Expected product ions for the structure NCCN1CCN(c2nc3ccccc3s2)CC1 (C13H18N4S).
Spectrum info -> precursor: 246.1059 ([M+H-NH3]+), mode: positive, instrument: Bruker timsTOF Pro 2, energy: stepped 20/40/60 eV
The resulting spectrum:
m/z = 77.040,96.082,109.011,134.007,136.021,148.022,150.039,161.017,162.038,175.034,177.048,202.041,203.064,217.069,246.106
Abundance = 0.12,0.28,0.47,0.17,0.08,0.08,0.08,0.09,0.08,0.31,0.07,0.11,1.00,0.17,0.86
